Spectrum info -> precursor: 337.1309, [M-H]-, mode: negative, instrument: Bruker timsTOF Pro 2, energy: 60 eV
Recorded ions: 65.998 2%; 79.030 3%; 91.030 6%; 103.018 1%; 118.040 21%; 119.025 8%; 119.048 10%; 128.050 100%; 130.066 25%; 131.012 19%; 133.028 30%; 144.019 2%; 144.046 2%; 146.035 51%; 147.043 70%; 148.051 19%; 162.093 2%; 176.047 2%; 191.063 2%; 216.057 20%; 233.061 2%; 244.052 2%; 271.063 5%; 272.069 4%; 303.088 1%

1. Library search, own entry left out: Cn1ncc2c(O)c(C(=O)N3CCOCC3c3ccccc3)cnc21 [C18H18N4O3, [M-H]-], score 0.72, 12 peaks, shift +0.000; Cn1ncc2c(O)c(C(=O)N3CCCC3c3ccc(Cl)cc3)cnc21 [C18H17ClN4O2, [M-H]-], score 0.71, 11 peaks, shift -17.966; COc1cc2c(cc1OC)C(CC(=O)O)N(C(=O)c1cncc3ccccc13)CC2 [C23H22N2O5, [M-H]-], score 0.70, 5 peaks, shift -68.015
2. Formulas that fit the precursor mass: C18H18N4O3 (+0.8 ppm), C11H18N10OS (-1.2 ppm), C14H22F3N2O2P (+3.2 ppm), C9H23N8O2PS (-6.1 ppm), C18H18F4N2 (-7.2 ppm); 56 CHNOPSFCl formulas within 10 ppm
3. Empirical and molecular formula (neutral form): C18H18N4O3
4. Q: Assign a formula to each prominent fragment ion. 148.051 C7H6N3O-, 146.035 C7H4N3O-, 130.066 C9H8N-, 128.050 C9H6N-, 118.040 C6H4N3-
5. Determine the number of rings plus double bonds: 12
6. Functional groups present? amide, methoxy, benzene ring, pyridine, pyrazole
7. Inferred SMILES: COC1Cc2ccccc2N(C(=O)c2cnc3c(cnn3C)c2O)C1
8. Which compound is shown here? 5-(3-methoxy-1,2,3,4-tetrahydroquinoline-1-carbonyl)-1-methyl-1H-pyrazolo[3,4-b]pyridin-4-ol
